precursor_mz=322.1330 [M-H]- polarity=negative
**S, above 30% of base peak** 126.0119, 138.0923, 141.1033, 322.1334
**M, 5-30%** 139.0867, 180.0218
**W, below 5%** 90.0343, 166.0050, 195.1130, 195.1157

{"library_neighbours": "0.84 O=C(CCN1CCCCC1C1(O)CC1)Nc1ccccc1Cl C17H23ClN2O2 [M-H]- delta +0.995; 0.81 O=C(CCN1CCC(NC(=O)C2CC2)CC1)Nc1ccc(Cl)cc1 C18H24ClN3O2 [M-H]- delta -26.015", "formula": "C16H22ClN3O2", "precursor_ion": "C16H21ClN3O2-", "fragments": "180.0218 C9H7ClNO-; 141.1033 C7H13N2O-; 139.0867 C7H11N2O-; 138.0923 C8H12NO-; 126.0119 C6H5ClN-", "rdbe": "7", "smiles": "CNC(=O)C1CCN(CCC(=O)Nc2cccc(Cl)c2)CC1", "instrument": "Bruker timsTOF Pro 2", "collision_energy": "20/40/60 eV combined", "ccs": "174.0"}
